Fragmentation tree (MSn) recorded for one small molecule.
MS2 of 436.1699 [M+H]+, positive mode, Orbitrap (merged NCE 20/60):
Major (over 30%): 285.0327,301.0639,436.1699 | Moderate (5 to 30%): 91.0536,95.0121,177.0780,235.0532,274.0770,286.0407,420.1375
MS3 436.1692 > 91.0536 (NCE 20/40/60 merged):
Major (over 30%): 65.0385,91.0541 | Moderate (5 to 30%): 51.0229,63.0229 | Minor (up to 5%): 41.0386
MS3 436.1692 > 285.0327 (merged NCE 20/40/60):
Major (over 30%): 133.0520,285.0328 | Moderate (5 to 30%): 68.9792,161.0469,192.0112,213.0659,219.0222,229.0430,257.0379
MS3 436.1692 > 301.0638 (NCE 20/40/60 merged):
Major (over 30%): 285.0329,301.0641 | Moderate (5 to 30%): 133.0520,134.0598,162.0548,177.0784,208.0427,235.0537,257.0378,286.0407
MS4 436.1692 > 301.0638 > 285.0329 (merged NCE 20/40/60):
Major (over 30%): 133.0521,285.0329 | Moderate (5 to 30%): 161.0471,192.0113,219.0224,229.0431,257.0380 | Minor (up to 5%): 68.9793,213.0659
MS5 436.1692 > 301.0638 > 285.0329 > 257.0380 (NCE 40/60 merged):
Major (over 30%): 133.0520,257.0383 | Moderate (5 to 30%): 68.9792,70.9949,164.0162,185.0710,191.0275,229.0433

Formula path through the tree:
C24H26N3O3S+ -(C17H19N3O3S)-> C7H7+
C24H26N3O3S+ -(C10H17N)-> C14H9N2O3S+
C24H26N3O3S+ -(C9H13N)-> C15H13N2O3S+ -(CH4)-> C14H9N2O3S+ -(CO)-> C13H9N2O2S+
formula	C24H25N3O3S
smiles	CCN(Cc1ccccc1)C(=O)Cc1csc2nc(-c3ccc(OC)c(OC)c3)cn12
